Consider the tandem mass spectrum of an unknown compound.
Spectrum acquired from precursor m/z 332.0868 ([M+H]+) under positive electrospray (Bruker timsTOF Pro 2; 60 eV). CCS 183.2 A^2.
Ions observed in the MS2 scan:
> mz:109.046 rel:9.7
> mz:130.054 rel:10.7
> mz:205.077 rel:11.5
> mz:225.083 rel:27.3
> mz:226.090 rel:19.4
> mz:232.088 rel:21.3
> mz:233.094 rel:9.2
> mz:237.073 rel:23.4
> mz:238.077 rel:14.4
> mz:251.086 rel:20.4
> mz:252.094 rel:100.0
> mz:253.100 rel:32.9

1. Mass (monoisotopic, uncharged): 331.0791
2. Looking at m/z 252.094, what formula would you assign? C15H11FN3+
3. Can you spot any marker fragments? 109.046 = fluorobenzyl
4. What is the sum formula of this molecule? C16H14FN3O2S
5. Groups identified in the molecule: sulfone; aniline nitrogen; benzene ring; pyrimidine; aryl fluoride
6. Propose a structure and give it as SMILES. Cc1cc(Nc2ncnc3ccc(S(C)(=O)=O)cc23)ccc1F
